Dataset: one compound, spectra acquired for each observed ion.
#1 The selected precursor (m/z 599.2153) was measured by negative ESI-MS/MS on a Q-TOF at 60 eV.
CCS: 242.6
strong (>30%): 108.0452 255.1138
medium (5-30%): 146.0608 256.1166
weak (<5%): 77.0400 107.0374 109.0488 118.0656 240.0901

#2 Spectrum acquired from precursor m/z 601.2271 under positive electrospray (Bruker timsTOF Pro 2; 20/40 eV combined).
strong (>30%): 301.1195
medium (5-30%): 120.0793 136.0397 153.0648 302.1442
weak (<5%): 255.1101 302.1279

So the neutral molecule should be 300.1113 from 599.2153 as [2M-H]-, 300.1099 from 601.2271 as [2M+H]+.
Question: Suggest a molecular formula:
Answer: C16H16N2O4
Question: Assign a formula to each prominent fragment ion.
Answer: from the [2M-H]- precursor, 255.1138 C15H15N2O2-; 146.0608 C9H8NO-; 118.0656 C8H8N-; 108.0452 C6H6NO-
Question: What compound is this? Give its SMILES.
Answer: Cn1cc(C(=O)NC(C)(C(=O)O)c2ccccc2)ccc1=O
